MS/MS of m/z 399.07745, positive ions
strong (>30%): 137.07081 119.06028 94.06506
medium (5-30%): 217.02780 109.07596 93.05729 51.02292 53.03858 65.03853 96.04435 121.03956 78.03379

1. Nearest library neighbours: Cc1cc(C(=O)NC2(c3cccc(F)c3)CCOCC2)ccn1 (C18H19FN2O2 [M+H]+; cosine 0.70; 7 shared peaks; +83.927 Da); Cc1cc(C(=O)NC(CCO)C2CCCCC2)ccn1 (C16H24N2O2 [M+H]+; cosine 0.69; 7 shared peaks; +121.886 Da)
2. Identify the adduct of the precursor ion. [M+H]+
3. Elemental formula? C17H19ClN2O5S
4. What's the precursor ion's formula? C17H20ClN2O5S+
5. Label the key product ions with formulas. 137.07081 C7H9N2O+, 121.03956 C6H5N2O+, 119.06028 C7H7N2+, 109.07596 C6H9N2+, 94.06506 C6H8N+, 93.05729 C6H7N+, 78.03379 C5H4N+, 53.03858 C4H5+
6. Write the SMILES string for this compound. c1(OC(C)COC)ccc(Cl)cc1S(=O)(=O)NC(=O)c1ccnc(C)c1
7. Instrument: Orbitrap ID-X, MSn scans merged into one pseudo-MS2
8. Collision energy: stepped or merged NCE 20/30/40/60
